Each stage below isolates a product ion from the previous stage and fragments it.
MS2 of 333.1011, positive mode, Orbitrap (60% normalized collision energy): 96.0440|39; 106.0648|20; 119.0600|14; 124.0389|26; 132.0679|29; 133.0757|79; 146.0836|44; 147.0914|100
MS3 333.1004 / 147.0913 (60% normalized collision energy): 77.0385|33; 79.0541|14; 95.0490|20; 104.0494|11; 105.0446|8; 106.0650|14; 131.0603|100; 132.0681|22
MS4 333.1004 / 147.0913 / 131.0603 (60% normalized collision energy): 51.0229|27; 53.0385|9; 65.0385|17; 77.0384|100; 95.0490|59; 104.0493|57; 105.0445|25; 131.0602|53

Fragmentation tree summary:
C15H17N4O3S+, minus C6H6N2O3S gives C9H11N2+, minus CH4 gives C8H7N2+
Note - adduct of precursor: [M+H]+. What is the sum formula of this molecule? C15H16N4O3S. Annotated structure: CN1c2ccccc2N(CCNC(=O)c2ccccn2)S1(=O)=O.
